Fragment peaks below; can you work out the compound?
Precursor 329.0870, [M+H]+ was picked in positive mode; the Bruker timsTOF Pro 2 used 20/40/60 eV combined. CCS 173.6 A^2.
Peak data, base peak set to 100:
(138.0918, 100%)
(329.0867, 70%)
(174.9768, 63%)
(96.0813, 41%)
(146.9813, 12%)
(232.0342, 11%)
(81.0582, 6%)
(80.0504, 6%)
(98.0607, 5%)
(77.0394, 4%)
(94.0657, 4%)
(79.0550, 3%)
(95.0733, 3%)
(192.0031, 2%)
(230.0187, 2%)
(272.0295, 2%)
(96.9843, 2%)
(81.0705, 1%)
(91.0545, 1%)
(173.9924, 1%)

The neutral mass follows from [M+H]+ as 329.0870 - 1.0073 = 328.0797 Da.
Within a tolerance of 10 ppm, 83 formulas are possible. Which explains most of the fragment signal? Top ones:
C10H13ClN8O3 -0.6 ppm, 100%
C11H16F3N2O4P -0.8 ppm, 100%
C15H15ClF2N2O2 +2.2 ppm, 100%
C10H16Cl2F2N6 +4.8 ppm, 100%
Same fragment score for C15H15ClF2N2O2 and C10H13ClN8O3; reported formula C15H15ClF2N2O2 (error +2.2 ppm, RDBE 8).
Taking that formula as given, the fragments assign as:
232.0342 C10H9ClF2NO+, loss of C5H7NO
174.9768 C7H2ClF2O+, loss of C8H14N2O
146.9813 C6H2ClF2+, loss of C9H14N2O2
138.0918 C8H12NO+, loss of C7H4ClF2NO
98.0607 C5H8NO+, loss of C10H8ClF2NO
96.0813 C6H10N+, loss of C9H6ClF2NO2
94.0657 C6H8N+, loss of C9H8ClF2NO2
Which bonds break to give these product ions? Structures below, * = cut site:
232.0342 *C(C)(C)NC(=O)c1ccc(Cl)c(F)c1F
174.9768 *C(=O)c1ccc(Cl)c(F)c1F
146.9813 *c1ccc(Cl)c(F)c1F
138.0918 *C(C)(C)c1c(C)noc1C
Result: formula C15H15ClF2N2O2, SMILES Cc1noc(C)c1C(C)(C)NC(=O)c1ccc(Cl)c(F)c1F
